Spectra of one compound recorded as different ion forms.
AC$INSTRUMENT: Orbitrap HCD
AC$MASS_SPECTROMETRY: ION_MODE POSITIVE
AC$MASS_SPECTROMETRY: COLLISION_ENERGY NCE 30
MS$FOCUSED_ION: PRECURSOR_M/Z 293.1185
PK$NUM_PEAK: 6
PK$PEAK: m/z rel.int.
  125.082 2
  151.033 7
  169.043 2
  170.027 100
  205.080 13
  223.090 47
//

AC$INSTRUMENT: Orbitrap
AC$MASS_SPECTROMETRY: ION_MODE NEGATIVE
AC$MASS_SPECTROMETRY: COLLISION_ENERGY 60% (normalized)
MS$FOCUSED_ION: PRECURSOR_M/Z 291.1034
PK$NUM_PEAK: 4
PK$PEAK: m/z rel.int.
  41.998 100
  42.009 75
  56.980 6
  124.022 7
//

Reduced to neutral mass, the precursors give 292.1112 from 293.1185 as [M+H]+, 292.1107 from 291.1034 as [M-H]-.
{"formula": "C12H16N6OS", "fragments": "from the [M-H]- precursor, 124.022 C6H6NS-, 41.998 CNO-", "smiles": "CC(C)C(NC(=O)c1csc(C2CC2)n1)c1nn[nH]n1"}
